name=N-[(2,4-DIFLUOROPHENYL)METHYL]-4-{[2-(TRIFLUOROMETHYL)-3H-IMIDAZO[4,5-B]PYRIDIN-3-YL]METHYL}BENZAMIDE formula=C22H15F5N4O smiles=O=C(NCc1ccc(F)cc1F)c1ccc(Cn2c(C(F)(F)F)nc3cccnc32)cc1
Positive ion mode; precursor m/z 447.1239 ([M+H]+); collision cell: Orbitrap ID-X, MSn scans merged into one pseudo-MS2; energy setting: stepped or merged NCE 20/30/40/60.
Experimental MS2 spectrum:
65.0384 178
90.0463 150
91.0540 999 C7H7+
118.0411 85
127.0351 479 C7H5F2+
142.0461 121 C7H6F2N+
260.0879 824 C15H12F2NO+
447.1233 326 C22H16F5N4O+
